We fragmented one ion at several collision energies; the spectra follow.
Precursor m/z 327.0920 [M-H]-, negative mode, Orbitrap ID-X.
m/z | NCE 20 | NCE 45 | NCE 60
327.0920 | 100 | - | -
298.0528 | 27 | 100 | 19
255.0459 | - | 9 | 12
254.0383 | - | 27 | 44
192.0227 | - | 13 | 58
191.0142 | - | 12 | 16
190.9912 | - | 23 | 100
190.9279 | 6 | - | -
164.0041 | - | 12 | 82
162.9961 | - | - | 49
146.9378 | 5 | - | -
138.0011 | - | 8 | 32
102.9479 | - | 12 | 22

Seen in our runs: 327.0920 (C16H15N4O2S-) tops the low-energy scan, 190.9912 (C8H3N2O2S-) tops the high-energy scan.
Fragments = 298.0528 C14H10N4O2S-, 254.0383 C13H8N3OS-, 190.9912 C8H3N2O2S-, 164.0041 C7H4N2OS-, 162.9961 C7H3N2OS-
Formula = C16H16N4O2S
Smiles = CCOc1ccc2nc(NC(=O)c3ncnc(C)c3C)sc2c1
